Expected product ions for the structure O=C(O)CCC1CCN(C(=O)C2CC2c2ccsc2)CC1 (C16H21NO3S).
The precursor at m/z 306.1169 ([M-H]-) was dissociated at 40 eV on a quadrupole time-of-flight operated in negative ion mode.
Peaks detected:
82.997=4.2 = C4H3S-
121.011=23.8 = C7H5S-
122.018=21.3 = C7H6S-
122.023=23.3
123.028=100.0 = C7H7S-
149.007=62.7 = C8H5OS-
149.010=14.6
150.016=11.3 = C8H6OS-
156.102=30.5 = C8H14NO2-
166.031=14.8
204.087=6.7 = C12H14NS-
214.072=6.3 = C13H12NS-
262.126=14.0
306.119=34.3 = C16H20NO3S-
Ion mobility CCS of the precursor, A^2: 171.9
